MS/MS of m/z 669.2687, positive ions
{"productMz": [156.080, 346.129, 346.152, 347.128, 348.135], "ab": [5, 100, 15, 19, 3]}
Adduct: [2M+Na]+
Neutral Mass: 323.1401
Formula: C16H22ClN3O2
Precursor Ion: C32H44Cl2N6NaO4+
Fragments: 346.129 C16H22ClN3NaO2+
Rdbe: 7
Smiles: CCOC1CC(C(=O)N2CCN(c3ncccc3Cl)CC2)C1
Name: 1-(3-chloropyridin-2-yl)-4-(3-ethoxycyclobutanecarbonyl)piperazine
Instrument: Bruker timsTOF Pro 2
Collision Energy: 60 eV
Ccs: 250.8
